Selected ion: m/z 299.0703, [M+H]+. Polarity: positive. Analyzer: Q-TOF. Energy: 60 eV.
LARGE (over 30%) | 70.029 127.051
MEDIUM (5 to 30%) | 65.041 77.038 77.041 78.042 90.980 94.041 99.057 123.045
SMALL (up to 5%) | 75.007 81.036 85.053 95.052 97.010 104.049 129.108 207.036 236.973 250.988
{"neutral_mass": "298.0623", "formula": "C12H14N2O5S", "diagnostic_ions": "77.038 = phenyl", "smiles": "CS(=O)(=O)c1cccc(OCC(=O)N2CCNC2=O)c1"}
